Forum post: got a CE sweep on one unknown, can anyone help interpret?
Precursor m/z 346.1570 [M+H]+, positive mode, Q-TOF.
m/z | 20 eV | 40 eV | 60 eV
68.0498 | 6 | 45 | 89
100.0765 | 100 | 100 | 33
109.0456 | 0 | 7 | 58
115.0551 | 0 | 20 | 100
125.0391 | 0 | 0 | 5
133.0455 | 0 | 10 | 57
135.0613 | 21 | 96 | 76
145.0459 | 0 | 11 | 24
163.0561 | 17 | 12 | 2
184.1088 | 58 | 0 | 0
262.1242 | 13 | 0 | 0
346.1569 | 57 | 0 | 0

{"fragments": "262.1242 C15H17FNO2+; 163.0561 C10H8FO+; 145.0459 C10H6F+; 135.0613 C9H8F+; 133.0455 C9H6F+; 109.0456 C7H6F+; 100.0765 C5H10NO+; 68.0498 C4H6N+", "formula": "C18H20FN3O3", "smiles": "COC1CC(c2nc(C)no2)N(C(=O)CC=Cc2ccccc2F)C1"}
